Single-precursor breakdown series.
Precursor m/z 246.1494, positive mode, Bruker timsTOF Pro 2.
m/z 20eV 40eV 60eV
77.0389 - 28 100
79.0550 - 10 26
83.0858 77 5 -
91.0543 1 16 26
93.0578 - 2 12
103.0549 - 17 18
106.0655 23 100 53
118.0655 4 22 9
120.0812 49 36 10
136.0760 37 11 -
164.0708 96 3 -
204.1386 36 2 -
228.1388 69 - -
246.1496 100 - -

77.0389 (C6H5+) becomes the base peak at high energy, while 246.1496 (C15H20NO2+) holds that role at low energy.
ADDUCT	[M+H-H2O]+
FORMULA	C15H21NO3
SMILES	O=C(CC1(O)CCCC1)Nc1ccc(CCO)cc1
